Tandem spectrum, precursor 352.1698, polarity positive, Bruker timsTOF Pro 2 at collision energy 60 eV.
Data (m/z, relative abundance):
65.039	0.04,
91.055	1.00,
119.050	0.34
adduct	[M+H]+
formula	C17H25N3O3S
fragments	119.050 C8H7O+; 91.055 C7H7+; 65.039 C5H5+
smiles	Cc1cccc(C(=O)N2CCN(S(=O)(=O)N3CCCCC3)CC2)c1
